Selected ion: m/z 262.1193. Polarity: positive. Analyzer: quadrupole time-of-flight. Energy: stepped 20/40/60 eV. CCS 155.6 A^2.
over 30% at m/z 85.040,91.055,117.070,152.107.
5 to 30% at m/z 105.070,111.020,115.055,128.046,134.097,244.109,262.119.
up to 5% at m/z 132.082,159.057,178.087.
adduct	[M+H]+
formula	C13H15N3O3
groups	alcohol, urea, benzene ring
smiles	O=C(Nc1ccon1)NC(CO)Cc1ccccc1
